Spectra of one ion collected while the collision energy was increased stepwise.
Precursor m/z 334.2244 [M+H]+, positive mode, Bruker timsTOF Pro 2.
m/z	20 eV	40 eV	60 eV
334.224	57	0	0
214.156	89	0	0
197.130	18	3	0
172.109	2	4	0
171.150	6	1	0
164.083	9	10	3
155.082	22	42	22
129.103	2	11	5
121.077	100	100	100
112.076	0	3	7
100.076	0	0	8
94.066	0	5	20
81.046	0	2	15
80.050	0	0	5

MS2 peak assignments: 214.156 C10H20N3O2+, 197.130 C10H17N2O2+, 164.083 C8H10N3O+, 155.082 C7H11N2O2+, 129.103 C6H13N2O+, 121.077 C7H9N2+, 94.066 C6H8N+, 81.046 C4H5N2+
Determine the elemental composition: C17H27N5O2
Translate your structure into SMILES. CC1CC(N2CCOCC2)CN1C(=O)NC1CCCn2nccc21
So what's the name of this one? 2-methyl-4-(morpholin-4-yl)-N-{4H,5H,6H,7H-pyrazolo[1,5-a]pyridin-4-yl}pyrrolidine-1-carboxamide
